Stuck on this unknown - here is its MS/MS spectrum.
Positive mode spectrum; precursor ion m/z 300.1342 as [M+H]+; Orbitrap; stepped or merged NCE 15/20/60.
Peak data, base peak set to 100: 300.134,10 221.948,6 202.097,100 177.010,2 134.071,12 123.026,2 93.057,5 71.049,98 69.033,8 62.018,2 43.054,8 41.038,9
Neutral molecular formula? C16H17N3O3. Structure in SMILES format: O=C(Nc1cccc(-c2noc(C3CCCO3)n2)c1)C1CC1.
